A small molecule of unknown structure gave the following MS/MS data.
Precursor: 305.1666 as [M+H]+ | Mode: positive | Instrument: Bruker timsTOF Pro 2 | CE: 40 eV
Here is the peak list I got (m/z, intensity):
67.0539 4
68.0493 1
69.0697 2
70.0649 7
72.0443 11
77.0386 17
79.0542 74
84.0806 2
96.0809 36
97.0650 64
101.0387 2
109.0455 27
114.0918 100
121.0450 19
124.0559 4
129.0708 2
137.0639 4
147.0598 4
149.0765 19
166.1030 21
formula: C17H21FN2O2
smiles: O=C(NCC1(c2ccc(F)cc2)CC1)NC1CC2CCC1O2
